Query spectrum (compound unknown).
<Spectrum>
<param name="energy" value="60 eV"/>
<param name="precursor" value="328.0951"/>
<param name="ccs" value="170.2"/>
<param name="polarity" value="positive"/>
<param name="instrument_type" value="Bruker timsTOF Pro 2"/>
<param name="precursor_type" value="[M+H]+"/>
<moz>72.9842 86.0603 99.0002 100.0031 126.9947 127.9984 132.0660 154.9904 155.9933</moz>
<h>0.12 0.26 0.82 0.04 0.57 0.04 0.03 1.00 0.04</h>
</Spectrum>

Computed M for [M+H]+: 328.0951 - 1.0073 = 327.0878
The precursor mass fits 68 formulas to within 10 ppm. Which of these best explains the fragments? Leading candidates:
C15H18ClNO5 +1.4 ppm, 100%
C14H18NO6P +2.0 ppm, 100%
C13H17N3O5S -3.3 ppm, 100%
Both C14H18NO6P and C15H18ClNO5 rationalize the MS/MS pattern to the same extent, and the correct formula is C15H18ClNO5 (+1.4 ppm, RDBE 7).
Reading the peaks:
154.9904 C7H4ClO2+, loss of C8H15NO3
126.9947 C6H4ClO+, loss of C9H15NO4
99.0002 C5H4Cl+, loss of C10H15NO5
86.0603 C4H8NO+, loss of C11H11ClO4
In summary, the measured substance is CC(C)Oc1ccc(Cl)cc1C(=O)N1CCOC(C(=O)O)C1, of composition C15H18ClNO5.
